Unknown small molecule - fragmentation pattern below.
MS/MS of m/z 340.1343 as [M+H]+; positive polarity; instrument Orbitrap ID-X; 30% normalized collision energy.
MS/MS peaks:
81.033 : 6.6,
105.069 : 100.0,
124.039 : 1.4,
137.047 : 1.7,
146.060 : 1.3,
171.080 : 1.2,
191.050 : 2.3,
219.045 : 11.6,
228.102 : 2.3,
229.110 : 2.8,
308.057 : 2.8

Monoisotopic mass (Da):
339.1271
Formula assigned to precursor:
C20H19FNO3+
Major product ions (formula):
219.045 C12H8FO3+; 105.069 C8H9+; 81.033 C5H5O+
Ion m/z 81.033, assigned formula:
C5H5O+
Identify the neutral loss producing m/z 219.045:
C8H11N
What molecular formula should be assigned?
C20H18FNO3
RDBE:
12
Structural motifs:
amide, benzene ring, furan, aryl fluoride
Connectivity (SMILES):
Cc1ccc(CNC(=O)c2ccc(COc3ccc(F)cc3)o2)cc1
What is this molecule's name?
5-[(4-fluorophenoxy)methyl]-N-(4-methylbenzyl)-2-furamide
